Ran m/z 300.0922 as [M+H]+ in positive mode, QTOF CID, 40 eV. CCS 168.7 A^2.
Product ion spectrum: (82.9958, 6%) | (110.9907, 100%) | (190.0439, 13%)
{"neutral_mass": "299.0841", "formula": "C14H13N5OS", "precursor_ion": "C14H14N5OS+", "fragments": "190.0439 C9H8N3S+; 110.9907 C5H3OS+; 82.9958 C4H3S+", "groups": "amide, thiophene, pyrazole", "smiles": "c1(NC(=O)c2ccsc2)cc(C)nn1-c1ccc(C)nn1", "name": "N-[3-methyl-1-(6-methylpyridazin-3-yl)-1H-pyrazol-5-yl]thiophene-3-carboxamide"}
